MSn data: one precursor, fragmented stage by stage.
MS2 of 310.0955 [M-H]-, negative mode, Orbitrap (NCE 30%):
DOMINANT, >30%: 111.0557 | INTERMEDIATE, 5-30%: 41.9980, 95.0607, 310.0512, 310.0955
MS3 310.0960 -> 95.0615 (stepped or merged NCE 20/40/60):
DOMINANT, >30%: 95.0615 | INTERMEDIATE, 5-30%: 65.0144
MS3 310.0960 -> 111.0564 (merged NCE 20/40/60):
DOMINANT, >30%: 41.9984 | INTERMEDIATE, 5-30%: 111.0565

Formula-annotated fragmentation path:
C14H17ClN3O3- -(C9H10ClNO3)-> C5H7N2-
C14H17ClN3O3- -(C9H10ClNO2)-> C5H7N2O-
Q: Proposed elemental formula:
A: C14H18ClN3O3
Q: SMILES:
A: CCOC(=O)N1CCN(C(=O)Nc2cccc(Cl)c2)CC1
